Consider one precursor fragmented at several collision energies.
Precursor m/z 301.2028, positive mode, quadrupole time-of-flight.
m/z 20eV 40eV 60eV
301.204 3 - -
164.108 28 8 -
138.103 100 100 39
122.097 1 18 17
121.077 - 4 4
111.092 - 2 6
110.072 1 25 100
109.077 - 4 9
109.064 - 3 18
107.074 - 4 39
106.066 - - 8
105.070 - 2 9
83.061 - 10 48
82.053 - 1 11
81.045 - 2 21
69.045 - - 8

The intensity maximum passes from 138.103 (C7H12N3+) at low energy to 110.072 (C5H8N3+) at high energy.
Adduct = [M+H]+
Fragments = 164.108 C10H14NO+; 138.103 C7H12N3+; 122.097 C8H12N+; 110.072 C5H8N3+; 107.074 C7H9N+; 83.061 C4H7N2+; 82.053 C4H6N2+; 81.045 C4H5N2+
Formula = C17H24N4O
Name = N-(2,3-dimethylphenyl)-3-[(1-ethyl-1H-pyrazol-4-yl)amino]butanamide
Smiles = CCn1cc(NC(C)CC(=O)Nc2cccc(C)c2C)cn1
